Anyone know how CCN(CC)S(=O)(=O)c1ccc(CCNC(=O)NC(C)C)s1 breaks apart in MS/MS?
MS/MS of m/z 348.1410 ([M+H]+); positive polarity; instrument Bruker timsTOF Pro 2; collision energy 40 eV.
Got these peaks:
72.081(22)
77.039(5)
92.050(4)
93.057(74)
97.011(18)
99.027(44)
109.010(6)
111.027(57)
113.006(11)
120.048(6)
124.022(4)
126.038(100)
128.033(4)
136.043(15)
154.069(9)
182.100(92)
184.098(5)
215.979(29)
234.063(5)
246.063(8)
CCS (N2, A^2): 173.9
